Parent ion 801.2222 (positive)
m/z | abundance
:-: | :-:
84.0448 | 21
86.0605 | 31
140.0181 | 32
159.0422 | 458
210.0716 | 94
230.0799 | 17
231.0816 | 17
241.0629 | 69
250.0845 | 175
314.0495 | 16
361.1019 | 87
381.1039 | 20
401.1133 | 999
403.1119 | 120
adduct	[2M+H]+
formula	C18H19F3N2O3S
fragments	210.0716 C14H9FN+, 86.0605 C4H8NO+
smiles	O=S(=O)(c1cccc(NCc2ccccc2C(F)(F)F)c1)N1CCOCC1
instrument	Bruker timsTOF Pro 2
collision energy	20/40/60 eV combined
ccs	261.2
